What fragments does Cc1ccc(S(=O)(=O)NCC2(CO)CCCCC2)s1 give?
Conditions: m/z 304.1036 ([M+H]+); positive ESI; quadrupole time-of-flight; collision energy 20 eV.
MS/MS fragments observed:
dominant, above 30% of base peak: 160.9733 [C5H5O2S2+]; 189.9997 [C6H8NO2S2+] | intermediate, 5-30%: 109.1017 [C8H13+]; 286.0938 [C13H20NO2S2+]; 162.9695; 191.9959; 178.0001 [C5H8NO2S2+] | minor, below 5%: 99.0265 [C5H7S+]; 67.0547 [C5H7+]; 304.1036 [C13H22NO3S2+]; 222.1315; 113.0058
CCS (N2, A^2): 168.0
